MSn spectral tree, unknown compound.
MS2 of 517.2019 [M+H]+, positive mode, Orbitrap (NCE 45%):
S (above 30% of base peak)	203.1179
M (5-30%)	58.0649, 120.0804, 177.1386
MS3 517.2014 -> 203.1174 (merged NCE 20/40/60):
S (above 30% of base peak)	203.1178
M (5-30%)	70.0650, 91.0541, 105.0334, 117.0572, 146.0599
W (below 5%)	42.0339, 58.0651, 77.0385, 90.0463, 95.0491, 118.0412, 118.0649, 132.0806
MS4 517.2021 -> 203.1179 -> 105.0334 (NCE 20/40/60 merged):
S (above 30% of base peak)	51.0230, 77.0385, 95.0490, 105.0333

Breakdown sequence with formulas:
C27H29N6O3S+ -(C15H14N4O2S)-> C12H15N2O+ -(C5H10N2)-> C7H5O+
Formula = C27H28N6O3S
Smiles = CN1CCN(c2ccc(C(=O)Nc3cc(-c4cccc(NS(=O)(=O)c5ccccc5)c4)[nH]n3)cc2)CC1
Name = bpr1j-097
